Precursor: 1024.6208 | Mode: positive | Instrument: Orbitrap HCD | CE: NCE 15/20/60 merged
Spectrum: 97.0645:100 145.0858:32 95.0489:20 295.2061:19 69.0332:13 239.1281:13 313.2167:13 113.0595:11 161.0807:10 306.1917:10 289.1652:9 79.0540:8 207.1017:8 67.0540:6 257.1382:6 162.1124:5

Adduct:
[M+NH4]+
Which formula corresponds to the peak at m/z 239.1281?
C13H19O4+
State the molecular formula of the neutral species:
C54H86O17
Calculate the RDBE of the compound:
12
Canonical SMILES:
CC=C(C)C(=O)OC1CC2C(CC=C3CC(OC4CC(OC)C(OC5CC(OC)C(OC6CC(OC)C(OC7CC(OC)C(O)C(C)O7)C(C)O6)C(C)O5)C(C)O4)CCC32C)C2(O)CCC(C(C)=O)C12C
